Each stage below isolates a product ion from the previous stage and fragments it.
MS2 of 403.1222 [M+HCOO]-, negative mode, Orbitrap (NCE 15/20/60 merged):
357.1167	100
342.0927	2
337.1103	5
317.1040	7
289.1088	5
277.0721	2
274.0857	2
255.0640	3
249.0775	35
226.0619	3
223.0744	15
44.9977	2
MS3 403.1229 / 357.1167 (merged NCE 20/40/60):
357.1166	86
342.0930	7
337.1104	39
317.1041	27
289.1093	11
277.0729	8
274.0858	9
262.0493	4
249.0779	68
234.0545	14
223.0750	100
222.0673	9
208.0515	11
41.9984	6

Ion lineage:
C19H17F2N4O4-, minus CH2O2 gives C18H15F2N4O2-
Composition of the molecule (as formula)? C18H16F2N4O2
Resolved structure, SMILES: Cn1c(=O)[nH]c2ncc(-c3cccc(C(=O)NC4(C(F)F)CC4)c3)cc21
